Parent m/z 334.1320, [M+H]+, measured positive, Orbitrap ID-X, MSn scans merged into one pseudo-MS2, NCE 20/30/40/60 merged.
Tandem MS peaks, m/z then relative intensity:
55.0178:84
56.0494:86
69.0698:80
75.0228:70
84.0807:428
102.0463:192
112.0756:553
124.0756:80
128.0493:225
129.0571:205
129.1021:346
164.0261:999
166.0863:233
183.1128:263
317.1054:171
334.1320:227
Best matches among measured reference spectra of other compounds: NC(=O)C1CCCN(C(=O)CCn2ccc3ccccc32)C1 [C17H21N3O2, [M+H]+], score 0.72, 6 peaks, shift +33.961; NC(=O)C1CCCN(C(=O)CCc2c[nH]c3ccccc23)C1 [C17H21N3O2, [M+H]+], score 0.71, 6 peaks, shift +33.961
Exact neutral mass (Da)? 333.1244
Candidate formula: C17H20ClN3O2
Note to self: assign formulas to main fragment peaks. 183.1128 C9H15N2O2+, 164.0261 C9H7ClN+, 129.1021 C6H13N2O+, 112.0756 C6H10NO+, 84.0807 C5H10N+
Are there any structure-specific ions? 84.0807 = tetrahydropyridinium (piperidine type)
Which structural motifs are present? amide; benzene ring; indole; piperidine; aryl chloride
Proposed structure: C(N)(=O)C1CCCN(C(=O)CCn2ccc3cc(Cl)ccc32)C1
